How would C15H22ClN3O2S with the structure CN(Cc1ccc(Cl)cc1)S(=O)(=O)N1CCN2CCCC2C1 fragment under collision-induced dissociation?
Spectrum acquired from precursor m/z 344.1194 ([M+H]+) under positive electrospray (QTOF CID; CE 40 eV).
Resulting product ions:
125.0156 (100), 125.1077 (54), 123.0921 (36), 189.0698 (29), 84.0805 (10), 96.0806 (7), 82.0652 (6), 97.0761 (5), 94.0651 (3), 89.0385 (3), 81.0567 (3)
CCS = 175.2
